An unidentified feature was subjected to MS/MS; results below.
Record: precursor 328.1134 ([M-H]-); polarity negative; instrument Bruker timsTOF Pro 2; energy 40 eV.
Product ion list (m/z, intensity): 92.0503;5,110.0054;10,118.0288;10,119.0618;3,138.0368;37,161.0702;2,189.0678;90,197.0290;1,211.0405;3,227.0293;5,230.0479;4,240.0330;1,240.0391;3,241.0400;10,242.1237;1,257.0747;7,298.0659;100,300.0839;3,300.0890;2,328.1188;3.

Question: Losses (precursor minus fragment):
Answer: C2H4 (ethylene) to 300.0839
Question: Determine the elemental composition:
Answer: C17H19N3O2S
Question: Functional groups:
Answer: amide, thioether, benzene ring, pyridine
Question: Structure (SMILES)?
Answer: CCSc1ccc(C(=O)Nc2ccc(CNC(C)=O)cc2)cn1
Question: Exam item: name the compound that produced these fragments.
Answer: N-[4-(acetamidomethyl)phenyl]-6-(ethylsulfanyl)pyridine-3-carboxamide
